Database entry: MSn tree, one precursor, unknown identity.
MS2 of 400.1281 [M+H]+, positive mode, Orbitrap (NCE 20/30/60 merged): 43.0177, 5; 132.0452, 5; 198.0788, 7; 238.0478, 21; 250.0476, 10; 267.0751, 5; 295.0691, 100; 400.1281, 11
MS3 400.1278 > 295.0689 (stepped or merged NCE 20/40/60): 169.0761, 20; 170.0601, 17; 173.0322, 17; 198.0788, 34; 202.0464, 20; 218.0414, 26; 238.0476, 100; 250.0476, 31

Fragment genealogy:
C18H18F4N3O3+ -(C4H8FNO)-> C14H10F3N2O2+
What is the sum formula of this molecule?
C18H17F4N3O3
Structure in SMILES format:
NCc1cc(Oc2cccc(C(=O)N3CC(O)C(F)C3)c2)nc(C(F)(F)F)c1
